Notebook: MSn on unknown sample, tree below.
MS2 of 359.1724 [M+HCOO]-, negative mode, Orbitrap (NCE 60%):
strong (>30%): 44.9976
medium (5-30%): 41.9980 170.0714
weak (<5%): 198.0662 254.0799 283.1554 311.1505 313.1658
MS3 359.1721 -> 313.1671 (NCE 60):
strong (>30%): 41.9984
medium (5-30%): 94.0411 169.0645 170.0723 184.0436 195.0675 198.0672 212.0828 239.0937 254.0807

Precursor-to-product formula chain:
C18H23N4O4- -(CH2O2)-> C17H21N4O2-
What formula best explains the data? C17H22N4O2. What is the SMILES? CCC(C)C(CO)NC(=O)c1cccc(Nc2ncccn2)c1.
